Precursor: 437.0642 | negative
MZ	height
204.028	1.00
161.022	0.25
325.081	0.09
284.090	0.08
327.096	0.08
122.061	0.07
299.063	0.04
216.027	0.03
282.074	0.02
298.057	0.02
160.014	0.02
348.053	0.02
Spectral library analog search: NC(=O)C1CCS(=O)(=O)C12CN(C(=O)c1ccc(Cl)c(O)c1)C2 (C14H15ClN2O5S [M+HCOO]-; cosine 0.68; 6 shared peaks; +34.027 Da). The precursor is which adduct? [M+HCOO]-. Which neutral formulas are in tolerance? C23H11F3O3 (-0.1 ppm), C15H15F3N2O5S (+1.6 ppm), C11H23ClFN4O2PS2 (-3.2 ppm); 220 CHNOPSFCl formulas within 10 ppm. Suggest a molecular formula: C15H15F3N2O5S. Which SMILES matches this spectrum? NC(=O)C1CCS(=O)(=O)C12CN(C(=O)c1cc(O)cc(C(F)(F)F)c1)C2. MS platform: Bruker timsTOF Pro 2. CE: 40 eV. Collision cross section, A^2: 199.4.
